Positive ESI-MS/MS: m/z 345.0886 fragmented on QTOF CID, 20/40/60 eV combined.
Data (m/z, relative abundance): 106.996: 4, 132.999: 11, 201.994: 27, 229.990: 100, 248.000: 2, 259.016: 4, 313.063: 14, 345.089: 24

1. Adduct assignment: [M+H]+
2. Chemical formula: C15H15F3N2O2S
3. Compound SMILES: COC1CCCN(C(=O)c2cccc3sc(C(F)(F)F)nc23)C1
